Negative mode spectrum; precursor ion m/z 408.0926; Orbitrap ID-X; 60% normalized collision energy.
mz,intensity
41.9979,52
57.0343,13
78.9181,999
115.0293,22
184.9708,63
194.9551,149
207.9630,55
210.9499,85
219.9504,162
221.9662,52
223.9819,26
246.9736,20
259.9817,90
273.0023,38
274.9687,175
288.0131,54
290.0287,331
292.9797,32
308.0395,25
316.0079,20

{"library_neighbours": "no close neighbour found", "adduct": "[M-H]-", "formula": "C18H24BrN3O3", "fragments": "290.0287 C13H13BrN3-, 288.0131 C13H11BrN3-, 259.9817 C11H7BrN3-", "smiles": "CC(C)(C)OC(=O)N1C2CCC(C2)C1C(=O)Nc1ccc(Br)cc1N"}
